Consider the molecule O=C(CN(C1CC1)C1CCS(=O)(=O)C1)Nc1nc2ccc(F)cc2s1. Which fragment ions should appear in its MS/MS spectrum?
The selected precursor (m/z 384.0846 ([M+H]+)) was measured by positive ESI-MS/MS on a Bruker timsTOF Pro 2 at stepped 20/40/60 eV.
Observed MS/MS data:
m/z 70.0658[26] "C4H8N+",94.0661[22],96.0813[23] "C6H10N+",97.0526[34] "C5H7NO+",108.0811[27] "C7H10N+",119.0165[31] "C4H7O2S+",148.0430[47] "C5H10NO2S+",169.0231[165] "C7H6FN2S+",181.0235[24] "C8H6FN2S+",188.0744[999] "C8H14NO2S+",209.0186[30] "C9H6FN2OS+",209.0546[205],216.0692[646] "C9H14NO3S+",266.0761[41] "C12H13FN3OS+",384.0847[309] "C16H19FN3O3S2+"
CCS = 183.4
